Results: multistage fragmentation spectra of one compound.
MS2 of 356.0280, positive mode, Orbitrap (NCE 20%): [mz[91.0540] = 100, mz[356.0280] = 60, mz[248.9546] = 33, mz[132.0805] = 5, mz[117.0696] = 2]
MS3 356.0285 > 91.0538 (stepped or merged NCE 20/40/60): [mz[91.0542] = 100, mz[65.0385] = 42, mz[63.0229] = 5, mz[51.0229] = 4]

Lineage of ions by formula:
C18H15BrNO2+ -(C11H8BrNO2)-> C7H7+
Question: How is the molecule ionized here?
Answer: [M+H]+
Question: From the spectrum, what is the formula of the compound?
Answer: C18H14BrNO2
Question: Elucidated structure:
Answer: O=C(NCc1ccccc1)C1=Cc2cc(Br)ccc2OC=C1
